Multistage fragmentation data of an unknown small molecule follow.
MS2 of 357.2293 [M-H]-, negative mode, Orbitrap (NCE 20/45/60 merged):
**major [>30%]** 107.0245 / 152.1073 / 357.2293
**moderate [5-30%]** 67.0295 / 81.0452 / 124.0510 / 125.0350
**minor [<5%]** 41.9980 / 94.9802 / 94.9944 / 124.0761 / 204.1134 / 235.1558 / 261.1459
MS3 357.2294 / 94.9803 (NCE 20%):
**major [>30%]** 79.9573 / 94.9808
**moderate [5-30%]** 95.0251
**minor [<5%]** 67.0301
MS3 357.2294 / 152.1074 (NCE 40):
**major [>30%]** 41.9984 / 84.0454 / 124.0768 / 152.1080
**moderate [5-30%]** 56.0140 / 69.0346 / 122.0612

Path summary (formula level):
C20H29N4O2-, minus C11H15N3O gives C9H14NO-
Molecular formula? C20H30N4O2. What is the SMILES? CN(C(=O)C1CC2(CCC2)C1)C1CCCN(C(=O)Cc2ccn[nH]2)CC1.
